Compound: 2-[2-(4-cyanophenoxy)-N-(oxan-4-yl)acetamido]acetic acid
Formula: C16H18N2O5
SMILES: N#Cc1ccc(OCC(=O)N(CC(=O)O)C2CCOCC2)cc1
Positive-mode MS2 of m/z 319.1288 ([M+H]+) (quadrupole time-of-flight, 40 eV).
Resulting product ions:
77.0386:5[C6H5+] 83.0498:8[C5H7O+] 85.0650:12[C5H9O+] 88.0398:6[C3H6NO2+] 102.0344:47[C7H4N+] 102.0394:8 104.0502:45[C7H6N+] 120.0459:12[C7H6NO+] 130.0383:8 132.0448:100[C8H6NO+] 171.0549:5[C10H7N2O+] 189.0651:5
Ion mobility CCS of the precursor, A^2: 180.8
